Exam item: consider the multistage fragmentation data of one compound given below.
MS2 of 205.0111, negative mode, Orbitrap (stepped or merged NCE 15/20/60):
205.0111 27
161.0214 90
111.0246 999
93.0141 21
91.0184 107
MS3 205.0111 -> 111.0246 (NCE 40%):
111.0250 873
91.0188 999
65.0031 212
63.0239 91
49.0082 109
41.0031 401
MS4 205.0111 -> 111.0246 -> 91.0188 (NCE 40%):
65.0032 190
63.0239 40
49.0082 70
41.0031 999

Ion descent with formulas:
C8H4F3O3- -(C2F2O2)-> C6H4FO- -(FH)-> C6H3O-
Adduct	[M-H]-
Formula	C8H5F3O3
Smiles	O=C(O)c1ccc(F)cc1OC(F)F
Name	2-(difluoromethoxy)-4-fluorobenzoic acid
